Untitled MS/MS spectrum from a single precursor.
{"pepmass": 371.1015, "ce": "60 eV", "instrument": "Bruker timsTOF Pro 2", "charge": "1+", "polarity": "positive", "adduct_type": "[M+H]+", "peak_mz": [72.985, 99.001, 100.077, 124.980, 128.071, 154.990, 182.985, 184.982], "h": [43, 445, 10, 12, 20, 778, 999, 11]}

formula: C16H19ClN2O6
smiles: C(C1CN(C(=O)c2cc(Cl)c3c(c2)OCO3)CCO1)N(C)CC(=O)O
